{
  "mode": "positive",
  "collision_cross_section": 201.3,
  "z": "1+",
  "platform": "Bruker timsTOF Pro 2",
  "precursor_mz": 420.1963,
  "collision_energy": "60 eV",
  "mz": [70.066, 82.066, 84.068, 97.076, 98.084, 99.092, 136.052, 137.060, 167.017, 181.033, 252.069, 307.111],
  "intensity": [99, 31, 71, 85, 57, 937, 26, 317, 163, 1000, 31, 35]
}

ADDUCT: [M+H]+
FORMULA: C21H29N3O4S
SMILES: O=C(CSc1ccc2c(c1)OCCO2)N1CCN(CC(=O)N2CCCCC2)CC1
NAME: 2-(2,3-dihydro-1,4-benzodioxin-6-ylsulfanyl)-1-{4-[2-oxo-2-(piperidin-1-yl)ethyl]piperazin-1-yl}ethan-1-one
